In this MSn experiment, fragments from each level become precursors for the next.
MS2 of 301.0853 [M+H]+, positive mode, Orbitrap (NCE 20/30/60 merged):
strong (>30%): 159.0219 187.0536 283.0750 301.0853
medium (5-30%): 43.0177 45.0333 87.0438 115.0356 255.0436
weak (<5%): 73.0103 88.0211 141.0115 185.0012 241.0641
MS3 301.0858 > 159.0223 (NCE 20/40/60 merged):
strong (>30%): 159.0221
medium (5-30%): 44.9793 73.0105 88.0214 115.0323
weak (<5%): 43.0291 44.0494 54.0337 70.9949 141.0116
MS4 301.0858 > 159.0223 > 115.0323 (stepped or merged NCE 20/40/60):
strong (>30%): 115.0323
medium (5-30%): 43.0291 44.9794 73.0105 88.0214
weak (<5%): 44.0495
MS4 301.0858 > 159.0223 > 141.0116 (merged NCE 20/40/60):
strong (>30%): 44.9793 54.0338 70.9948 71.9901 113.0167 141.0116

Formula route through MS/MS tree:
C12H17N2O5S+ -(C7H10O3)-> C5H7N2O2S+ -(CO2)-> C4H7N2S+
C12H17N2O5S+ -(C7H10O3)-> C5H7N2O2S+ -(H2O)-> C5H5N2OS+
1. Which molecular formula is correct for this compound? C12H16N2O5S
2. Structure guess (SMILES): CCOC(=O)c1sc(NC(=O)CCCC(=O)O)nc1C
3. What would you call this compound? 5-{[5-(ethoxycarbonyl)-4-methyl-1,3-thiazol-2-yl]amino}-5-oxopentanoic acid
